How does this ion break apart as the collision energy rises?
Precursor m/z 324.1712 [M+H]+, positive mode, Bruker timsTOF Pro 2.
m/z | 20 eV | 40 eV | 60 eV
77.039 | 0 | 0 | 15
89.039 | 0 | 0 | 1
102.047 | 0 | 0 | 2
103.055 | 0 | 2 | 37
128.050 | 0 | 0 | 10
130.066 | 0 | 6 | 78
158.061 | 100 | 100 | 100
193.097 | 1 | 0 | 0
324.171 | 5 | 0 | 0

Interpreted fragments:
158.061 C10H8NO+; 130.066 C9H8N+; 77.039 C6H5+
Proposed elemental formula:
C19H21N3O2
Report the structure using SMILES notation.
COCCN(Cc1ccccn1)C(=O)c1cn(C)c2ccccc12
